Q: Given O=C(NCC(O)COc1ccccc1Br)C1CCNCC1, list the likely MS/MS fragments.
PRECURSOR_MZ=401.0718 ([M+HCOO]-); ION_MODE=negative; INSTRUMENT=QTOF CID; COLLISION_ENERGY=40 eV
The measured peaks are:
m/z       rel_int   Annotation
78.9197   9         Br-
150.0633  7
170.9452  100       C6H4BrO-
Ion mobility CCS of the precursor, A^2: 187.4
